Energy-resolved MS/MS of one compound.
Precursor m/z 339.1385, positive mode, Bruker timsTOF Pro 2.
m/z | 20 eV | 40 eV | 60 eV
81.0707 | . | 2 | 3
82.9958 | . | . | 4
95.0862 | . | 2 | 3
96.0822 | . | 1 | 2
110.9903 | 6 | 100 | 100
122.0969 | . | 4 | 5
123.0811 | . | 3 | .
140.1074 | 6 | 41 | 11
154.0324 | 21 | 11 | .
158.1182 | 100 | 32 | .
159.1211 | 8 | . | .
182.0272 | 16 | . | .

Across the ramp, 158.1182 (C8H16NO2+) is the base peak at the low end and 110.9903 (C5H3OS+) at the high end.
Which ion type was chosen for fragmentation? [M+H]+. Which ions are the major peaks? 182.0272 C8H8NO2S+; 158.1182 C8H16NO2+; 154.0324 C7H8NOS+; 140.1074 C8H14NO+; 110.9903 C5H3OS+. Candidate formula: C16H22N2O4S. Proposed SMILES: CC(NC(=O)c1cccs1)C(=O)N1CCCCC1CCC(=O)O.
